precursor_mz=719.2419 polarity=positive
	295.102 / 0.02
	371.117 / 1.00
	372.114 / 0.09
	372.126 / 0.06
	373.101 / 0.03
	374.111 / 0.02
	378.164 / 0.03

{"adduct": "[2M+Na]+", "formula": "C16H20N4O3S", "rdbe": "9", "instrument": "Bruker timsTOF Pro 2", "collision_energy": "20 eV"}
